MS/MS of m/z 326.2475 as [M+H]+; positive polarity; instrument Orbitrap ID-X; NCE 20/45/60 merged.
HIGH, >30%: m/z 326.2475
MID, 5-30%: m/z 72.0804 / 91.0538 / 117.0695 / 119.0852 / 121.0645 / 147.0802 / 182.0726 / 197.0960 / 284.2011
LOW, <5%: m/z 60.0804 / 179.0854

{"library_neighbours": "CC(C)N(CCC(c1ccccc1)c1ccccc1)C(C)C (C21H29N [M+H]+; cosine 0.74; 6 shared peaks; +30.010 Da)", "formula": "C22H31NO", "fragments": "197.0960 C14H13O+; 147.0802 C10H11O+; 121.0645 C8H9O+", "class": "Benzenoids > Benzene and substituted derivatives > Diphenylmethanes", "name": "tolterodine", "smiles": "Cc1ccc(O)c(C(CCN(C(C)C)C(C)C)c2ccccc2)c1"}
